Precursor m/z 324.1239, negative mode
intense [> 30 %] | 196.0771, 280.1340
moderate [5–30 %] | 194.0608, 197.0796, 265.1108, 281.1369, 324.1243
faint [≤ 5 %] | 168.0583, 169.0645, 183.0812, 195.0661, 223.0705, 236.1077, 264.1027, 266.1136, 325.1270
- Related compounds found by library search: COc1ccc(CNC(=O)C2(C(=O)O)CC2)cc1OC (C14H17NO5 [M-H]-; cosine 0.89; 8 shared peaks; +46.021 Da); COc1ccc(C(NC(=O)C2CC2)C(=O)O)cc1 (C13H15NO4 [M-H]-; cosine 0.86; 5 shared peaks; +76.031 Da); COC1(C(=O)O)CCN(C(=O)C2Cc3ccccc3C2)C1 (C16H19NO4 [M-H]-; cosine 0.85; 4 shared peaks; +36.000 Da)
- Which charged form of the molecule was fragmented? [M-H]-
- Empirical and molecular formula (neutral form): C19H19NO4
- Major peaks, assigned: 280.1340 C18H18NO2-, 265.1108 C17H15NO2-, 196.0771 C13H10NO-
- Annotated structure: COc1ccc(-c2ccc(CNC(=O)C3(C(=O)O)CC3)cc2)cc1
- Which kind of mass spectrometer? Bruker timsTOF Pro 2
- CE: 20/40/60 eV combined
- Collision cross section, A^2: 205.3
